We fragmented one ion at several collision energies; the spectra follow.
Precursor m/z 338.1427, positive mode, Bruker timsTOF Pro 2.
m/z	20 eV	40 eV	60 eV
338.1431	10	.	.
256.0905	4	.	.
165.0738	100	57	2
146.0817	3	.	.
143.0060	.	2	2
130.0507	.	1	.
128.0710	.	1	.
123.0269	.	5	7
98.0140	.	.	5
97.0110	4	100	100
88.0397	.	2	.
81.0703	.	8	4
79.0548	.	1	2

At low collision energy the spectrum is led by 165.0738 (C10H13S+); at high energy, 97.0110 (C5H5S+) takes over.
Adduct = [M+H]+
Fragments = 165.0738 C10H13S+, 97.0110 C5H5S+
Formula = C17H23NO4S
Smiles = O=C(O)CC1CN(C(=O)C2(c3cccs3)CCCCC2)CCO1
